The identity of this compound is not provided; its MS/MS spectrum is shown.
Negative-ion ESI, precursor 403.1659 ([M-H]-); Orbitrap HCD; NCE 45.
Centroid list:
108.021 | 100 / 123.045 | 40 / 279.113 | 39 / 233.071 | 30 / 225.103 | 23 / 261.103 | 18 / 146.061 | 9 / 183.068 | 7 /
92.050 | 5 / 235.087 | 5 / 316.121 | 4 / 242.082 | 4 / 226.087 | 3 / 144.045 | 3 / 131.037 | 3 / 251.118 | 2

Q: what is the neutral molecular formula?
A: C24H24N2O4
Q: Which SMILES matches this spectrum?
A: COc1ccc(OC(C)C(=O)Nc2ccccc2C(=O)NCc2ccccc2)cc1
